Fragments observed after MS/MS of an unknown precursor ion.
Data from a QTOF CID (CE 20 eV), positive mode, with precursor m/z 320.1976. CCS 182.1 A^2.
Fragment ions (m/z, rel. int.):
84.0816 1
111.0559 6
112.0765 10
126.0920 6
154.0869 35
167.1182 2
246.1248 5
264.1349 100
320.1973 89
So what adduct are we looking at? [M+H]+
Deduce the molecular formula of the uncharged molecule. C17H25N3O3
SMILES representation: CC(=O)N1CCCC(C(=O)Nc2ccc(OCC(C)C)nc2)C1
